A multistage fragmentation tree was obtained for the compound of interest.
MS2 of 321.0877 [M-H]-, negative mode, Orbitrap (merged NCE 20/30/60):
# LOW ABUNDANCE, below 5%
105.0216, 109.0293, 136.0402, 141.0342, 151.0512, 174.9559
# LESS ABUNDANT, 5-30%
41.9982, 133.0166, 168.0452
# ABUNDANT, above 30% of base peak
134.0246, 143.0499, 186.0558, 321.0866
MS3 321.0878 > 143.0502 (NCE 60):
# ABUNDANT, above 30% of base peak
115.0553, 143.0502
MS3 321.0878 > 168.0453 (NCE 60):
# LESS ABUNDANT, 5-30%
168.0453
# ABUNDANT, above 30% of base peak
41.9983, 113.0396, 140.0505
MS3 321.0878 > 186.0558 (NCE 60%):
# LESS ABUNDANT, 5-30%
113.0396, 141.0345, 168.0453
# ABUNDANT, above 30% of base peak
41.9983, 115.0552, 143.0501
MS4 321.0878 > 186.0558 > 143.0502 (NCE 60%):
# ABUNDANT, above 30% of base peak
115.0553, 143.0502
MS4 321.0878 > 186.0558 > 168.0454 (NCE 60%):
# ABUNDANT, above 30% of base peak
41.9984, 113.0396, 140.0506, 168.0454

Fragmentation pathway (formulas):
C18H13N2O4- -(C8H6N2O3)-> C10H7O-
C18H13N2O4- -(C7H7NO3)-> C11H6NO-
C18H13N2O4- -(C7H5NO2)-> C11H8NO2- -(CHNO)-> C10H7O-
C18H13N2O4- -(C7H5NO2)-> C11H8NO2- -(H2O)-> C11H6NO-
1. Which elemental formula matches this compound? C18H14N2O4
2. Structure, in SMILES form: O=C(NN=Cc1ccc(O)c(O)c1)c1cc2ccccc2cc1O
3. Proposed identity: Dynasore
